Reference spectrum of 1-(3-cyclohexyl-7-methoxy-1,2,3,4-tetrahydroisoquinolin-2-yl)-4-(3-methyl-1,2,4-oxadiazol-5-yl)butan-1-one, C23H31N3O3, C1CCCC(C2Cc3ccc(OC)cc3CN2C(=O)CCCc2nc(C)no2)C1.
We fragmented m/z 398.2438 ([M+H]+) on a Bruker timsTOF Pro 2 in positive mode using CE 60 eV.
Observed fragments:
strong (>30%): 91.055 121.065 132.057 135.081 147.081 153.066
medium (5-30%): 83.024 95.086 97.076 105.070 107.050 112.113 115.054 117.070 123.080 125.071 146.073 150.092 159.081 161.096
Collision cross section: 203.2
